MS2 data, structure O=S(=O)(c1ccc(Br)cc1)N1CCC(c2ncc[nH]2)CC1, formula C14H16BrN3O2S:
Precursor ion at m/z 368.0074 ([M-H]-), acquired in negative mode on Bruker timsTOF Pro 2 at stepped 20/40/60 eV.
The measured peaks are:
368.0079	100 (C14H15BrN3O2S-),
218.9120	78 (C6H4BrO2S-),
121.0773	57 (C7H9N2-),
78.9190	45 (Br-),
154.9498	25 (C6H4Br-),
233.9228	24 (C6H5BrNO2S-),
106.0532	9 (C6H6N2-)
